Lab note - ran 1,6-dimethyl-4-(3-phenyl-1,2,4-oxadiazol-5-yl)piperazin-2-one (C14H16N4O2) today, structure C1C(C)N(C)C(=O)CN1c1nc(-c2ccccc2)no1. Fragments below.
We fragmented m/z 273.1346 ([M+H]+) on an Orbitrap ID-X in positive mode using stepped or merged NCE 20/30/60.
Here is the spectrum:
strong (>30%): 127.0863 [C6H11N2O+]
medium (5-30%): 42.0337 [C2H4N+] 70.0648 [C4H8N+] 97.0073 273.1348 [C14H17N4O2+]
weak (<5%): 145.0394 [C8H5N2O+]
